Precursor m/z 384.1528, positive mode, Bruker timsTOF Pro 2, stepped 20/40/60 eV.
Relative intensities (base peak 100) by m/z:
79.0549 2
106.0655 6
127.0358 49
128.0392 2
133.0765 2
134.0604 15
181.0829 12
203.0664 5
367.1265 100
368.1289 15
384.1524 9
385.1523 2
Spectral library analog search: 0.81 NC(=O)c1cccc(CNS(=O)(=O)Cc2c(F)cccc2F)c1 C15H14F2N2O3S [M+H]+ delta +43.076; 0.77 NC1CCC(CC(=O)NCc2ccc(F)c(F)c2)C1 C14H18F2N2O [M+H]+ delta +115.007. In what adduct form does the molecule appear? [M+H]+. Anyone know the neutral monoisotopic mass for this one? 383.1445. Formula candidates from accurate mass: C23H23ClFNO (+0.8 ppm), C22H23FNO2P (+1.3 ppm), C21H19F2N3O2 (+2.6 ppm); 102 CHNOPSFCl formulas within 10 ppm. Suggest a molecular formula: C21H19F2N3O2. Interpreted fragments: 367.1265 C21H17F2N2O2+; 181.0829 C11H11F2+; 134.0604 C8H8NO+; 127.0358 C7H5F2+; 106.0655 C7H8N+. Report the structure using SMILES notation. NC(=O)c1cccc(Cc2noc(C3(c4cc(F)cc(F)c4)CCCC3)n2)c1. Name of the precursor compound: 3-({5-[1-(3,5-difluorophenyl)cyclopentyl]-1,2,4-oxadiazol-3-yl}methyl)benzamide.
